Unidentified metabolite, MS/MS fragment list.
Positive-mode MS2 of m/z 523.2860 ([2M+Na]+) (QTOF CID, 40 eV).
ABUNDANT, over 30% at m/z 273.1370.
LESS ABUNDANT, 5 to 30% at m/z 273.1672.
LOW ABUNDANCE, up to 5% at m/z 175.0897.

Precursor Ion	C28H38F2N4NaO2+
Fragments	273.1370 C14H19FN2NaO+
Formula	C14H19FN2O
Rdbe	6
Groups	amide, primary amine, benzene ring, aryl fluoride
Smiles	CC(N)C(=O)N(Cc1ccccc1F)C1CCC1
Name	(2R)-2-amino-N-cyclobutyl-N-[(2-fluorophenyl)methyl]propanamide
